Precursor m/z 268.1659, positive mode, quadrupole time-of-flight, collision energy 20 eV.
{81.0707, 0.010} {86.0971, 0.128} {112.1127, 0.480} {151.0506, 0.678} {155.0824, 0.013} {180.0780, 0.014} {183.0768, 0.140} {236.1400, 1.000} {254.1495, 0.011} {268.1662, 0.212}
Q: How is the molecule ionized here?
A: [M+H]+
Q: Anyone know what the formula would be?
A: C13H21N3O3
Q: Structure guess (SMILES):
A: COC(=O)c1cnoc1CN1CCN(C)CC1(C)C
